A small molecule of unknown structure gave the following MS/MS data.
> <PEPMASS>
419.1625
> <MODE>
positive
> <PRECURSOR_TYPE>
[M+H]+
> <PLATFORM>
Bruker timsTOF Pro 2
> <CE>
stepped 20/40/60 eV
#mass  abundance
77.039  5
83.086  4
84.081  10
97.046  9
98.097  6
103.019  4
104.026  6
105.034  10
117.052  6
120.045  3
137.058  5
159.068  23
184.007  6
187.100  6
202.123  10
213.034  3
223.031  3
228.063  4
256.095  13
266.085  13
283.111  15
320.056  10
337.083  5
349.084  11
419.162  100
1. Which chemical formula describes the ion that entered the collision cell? C19H26F3N2O3S+
2. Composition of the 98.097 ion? C6H12N+
3. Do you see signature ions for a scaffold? 84.081 = tetrahydropyridinium (piperidine type); 77.039 = phenyl
4. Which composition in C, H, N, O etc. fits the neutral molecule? C19H25F3N2O3S
5. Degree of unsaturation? 7
6. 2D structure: CC1CCCCN1S(=O)(=O)c1ccc(C(=O)NC(C)(C2CC2)C(F)(F)F)cc1
7. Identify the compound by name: N-(2-cyclopropyl-1,1,1-trifluoropropan-2-yl)-4-[(2-methylpiperidin-1-yl)sulfonyl]benzamide
